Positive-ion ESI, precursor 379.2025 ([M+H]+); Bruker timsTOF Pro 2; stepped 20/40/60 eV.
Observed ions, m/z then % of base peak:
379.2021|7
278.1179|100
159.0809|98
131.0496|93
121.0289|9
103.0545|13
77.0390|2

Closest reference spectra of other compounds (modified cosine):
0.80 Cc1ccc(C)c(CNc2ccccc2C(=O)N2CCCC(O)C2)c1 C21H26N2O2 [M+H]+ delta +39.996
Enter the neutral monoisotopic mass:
378.1943
What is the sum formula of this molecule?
C23H26N2O3
Formula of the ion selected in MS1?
C23H27N2O3+
Proposed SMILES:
O=C(Nc1ccc(C(=O)NC2CCOCC2)cc1)c1ccc(C2CCC2)cc1
What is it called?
4-cyclobutyl-N-{4-[(oxan-4-yl)carbamoyl]phenyl}benzamide
